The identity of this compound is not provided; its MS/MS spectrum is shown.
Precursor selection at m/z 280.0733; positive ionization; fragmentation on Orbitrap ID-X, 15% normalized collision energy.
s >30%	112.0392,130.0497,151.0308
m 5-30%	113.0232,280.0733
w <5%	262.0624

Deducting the [M+H]+ adduct from the precursor gives 280.0733 - 1.0073 = 279.0660 Da.
Accurate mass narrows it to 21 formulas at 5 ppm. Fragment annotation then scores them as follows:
C12H16ClF2NS +0.1 ppm, 74%
C13H14NO4P -0.1 ppm, 100%
C14H14ClNO3 -0.7 ppm, 100%
C9H11F2N3O5 -2.3 ppm, 100%
C10H15FNO5P -4.2 ppm, 100%
Both C14H14ClNO3 and C13H14NO4P annotate the same product ions, yet the formula is C14H14ClNO3 (-0.7 ppm, RDBE 8).
Major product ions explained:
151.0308 C9H8Cl+, loss of C5H7NO3
130.0497 C5H8NO3+, loss of C9H7Cl
113.0232 C5H5O3+, loss of C9H10ClN
112.0392 C5H6NO2+, loss of C9H9ClO
Formula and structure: C14H14ClNO3; O=C(O)C1CC1C(=O)NC1CCc2c(Cl)cccc21
